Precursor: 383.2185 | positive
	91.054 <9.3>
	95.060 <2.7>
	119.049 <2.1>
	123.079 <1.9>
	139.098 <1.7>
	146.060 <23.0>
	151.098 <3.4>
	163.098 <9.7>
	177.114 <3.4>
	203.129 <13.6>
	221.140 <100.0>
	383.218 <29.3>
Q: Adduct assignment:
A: [M+H]+
Q: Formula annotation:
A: C20H26N6O2
Q: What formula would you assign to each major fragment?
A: 221.140 C11H17N4O+, 203.129 C11H15N4+, 146.060 C9H8NO+
Q: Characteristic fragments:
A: 91.054 = benzyl/tropylium
Q: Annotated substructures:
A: alcohol, methoxy, secondary amine, nitrile, benzene ring, pyrrolidine, pyrimidine
Q: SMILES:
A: COc1ccc(CNCC2CC(O)CN2c2cc(N(C)C)ncn2)cc1C#N
Q: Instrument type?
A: Orbitrap ID-X
Q: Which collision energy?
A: NCE 20/30/45/60 merged
